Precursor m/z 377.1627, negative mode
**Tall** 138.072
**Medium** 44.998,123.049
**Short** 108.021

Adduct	[M+HCOO]-
Candidate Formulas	C17H21FN4O2 (-1.1 ppm), C20H28S2 (+3.8 ppm), C12H24N6O3S (+4.3 ppm); 23 CHNOPSFCl formulas within 5 ppm
Formula	C17H21FN4O2
Groups	urea, benzene ring, pyrazole, aryl fluoride
Smiles	C1CCOC1Cn1cc(NC(=O)Nc2ccc(CC)c(F)c2)cn1
Instrument	Orbitrap ID-X
Collision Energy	60% (normalized)
